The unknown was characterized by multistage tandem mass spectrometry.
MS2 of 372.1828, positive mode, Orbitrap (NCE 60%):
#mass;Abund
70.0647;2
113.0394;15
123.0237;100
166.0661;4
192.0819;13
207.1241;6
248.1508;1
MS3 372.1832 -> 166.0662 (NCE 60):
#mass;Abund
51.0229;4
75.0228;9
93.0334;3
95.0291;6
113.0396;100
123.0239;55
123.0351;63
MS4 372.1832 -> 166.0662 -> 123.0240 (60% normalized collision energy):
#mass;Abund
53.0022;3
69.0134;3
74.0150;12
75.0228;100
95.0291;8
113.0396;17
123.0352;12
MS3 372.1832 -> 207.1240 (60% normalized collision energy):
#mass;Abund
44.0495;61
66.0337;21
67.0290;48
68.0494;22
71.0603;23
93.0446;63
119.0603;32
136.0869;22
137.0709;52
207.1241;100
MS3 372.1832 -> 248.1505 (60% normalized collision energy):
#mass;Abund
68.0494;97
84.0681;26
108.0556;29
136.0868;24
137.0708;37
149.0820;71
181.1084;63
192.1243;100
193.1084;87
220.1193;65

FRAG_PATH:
C19H23FN5O2+ -(C10H14N4O)-> C9H9FNO+ -(C2H5N)-> C7H4FO+
C19H23FN5O2+ -(C9H8FNO)-> C10H15N4O+
C19H23FN5O2+ -(C7H5FO)-> C12H18N5O+
How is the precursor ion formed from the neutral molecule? [M+H]+
Elemental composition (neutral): C19H22FN5O2
Structure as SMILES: O=C(c1cccc(F)c1)N1CCN(c2cc(N3CCOCC3)ncn2)CC1
